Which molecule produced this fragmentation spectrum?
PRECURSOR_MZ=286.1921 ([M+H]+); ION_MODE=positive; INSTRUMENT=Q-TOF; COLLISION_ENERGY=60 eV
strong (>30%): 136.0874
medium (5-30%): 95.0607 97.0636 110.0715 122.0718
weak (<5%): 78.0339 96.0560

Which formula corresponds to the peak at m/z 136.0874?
C7H10N3+
Determine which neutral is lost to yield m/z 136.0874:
C10H14O
Neutral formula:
C17H23N3O
Ring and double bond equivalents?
8
In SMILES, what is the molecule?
CC(C)(C)c1ccc(OCc2nnc3n2CCCC3)cc1
